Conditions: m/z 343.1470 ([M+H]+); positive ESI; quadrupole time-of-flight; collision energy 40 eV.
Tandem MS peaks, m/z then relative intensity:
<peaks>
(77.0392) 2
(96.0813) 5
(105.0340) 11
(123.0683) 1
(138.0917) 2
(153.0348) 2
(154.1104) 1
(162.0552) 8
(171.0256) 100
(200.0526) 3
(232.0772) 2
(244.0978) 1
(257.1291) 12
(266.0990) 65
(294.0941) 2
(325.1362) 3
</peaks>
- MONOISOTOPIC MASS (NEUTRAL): 342.1391
- Identify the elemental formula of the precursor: C16H21F2N2O4+
- Dominant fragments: 266.0990 C14H14F2NO2+, 171.0256 C8H5F2O2+, 162.0552 C9H8NO2+, 105.0340 C7H5O+, 96.0813 C6H10N+
- Which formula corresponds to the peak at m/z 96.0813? C6H10N+
- The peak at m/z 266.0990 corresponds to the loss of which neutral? C2H7NO2
- Which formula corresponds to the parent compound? C16H20F2N2O4
- How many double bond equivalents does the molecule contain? 7
- Substructures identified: amide, alcohol, tertiary amine, benzene ring, piperidine
- Annotated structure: CNC(=O)CC1(O)CCCN(Cc2cccc3c2OC(F)(F)O3)C1
